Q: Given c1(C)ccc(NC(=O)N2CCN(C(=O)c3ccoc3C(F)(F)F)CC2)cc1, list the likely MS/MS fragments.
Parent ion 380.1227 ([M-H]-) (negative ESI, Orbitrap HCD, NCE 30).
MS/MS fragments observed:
41.9981 ... 5 [CNO-]
111.0558 ... 21 [C5H7N2O-]
135.0057 ... 100
247.0692 ... 20
